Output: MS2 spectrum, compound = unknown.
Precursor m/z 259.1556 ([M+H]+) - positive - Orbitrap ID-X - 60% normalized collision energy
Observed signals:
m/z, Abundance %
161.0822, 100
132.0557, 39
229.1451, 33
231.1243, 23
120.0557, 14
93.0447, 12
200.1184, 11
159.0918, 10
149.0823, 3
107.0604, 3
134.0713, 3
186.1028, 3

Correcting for [M+H]+, the parent compound comes out at 259.1556 - 1.0073 = 258.1483 Da.
Considering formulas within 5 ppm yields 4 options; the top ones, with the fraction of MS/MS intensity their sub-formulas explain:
C6H20ClFN8 -0.1 ppm, 9%
C14H18N4O +1.0 ppm, 100%
C14H26S2 +2.8 ppm, 9%
C11H19FN4O2 -3.4 ppm, 6%
The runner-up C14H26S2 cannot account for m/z 161.0822, which C14H18N4O explains as C8H9N4+.
C14H18N4O accounts for the largest share of fragment intensity and is selected (+1.0 ppm, RDBE 8).
Assign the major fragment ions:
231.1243 C12H15N4O+, loss of ethylene (C2H4)
229.1451 C13H17N4+, loss of formaldehyde (CH2O)
161.0822 C8H9N4+, loss of C6H10O
132.0557 C7H6N3+, loss of C7H13NO
120.0557 C6H6N3+, loss of C8H13NO
Portions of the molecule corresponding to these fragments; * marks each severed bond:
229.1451 *CC1(*)CCN(c2nc(C)nc3[nH]ccc23)CC1
132.0557 *c1nc(C)nc2[nH]ccc12
120.0557 *c1nc(*)c2cc[nH]c2n1
Confirmed: Cc1nc(N2CCC3(CCO3)CC2)c2cc[nH]c2n1 (C14H18N4O).
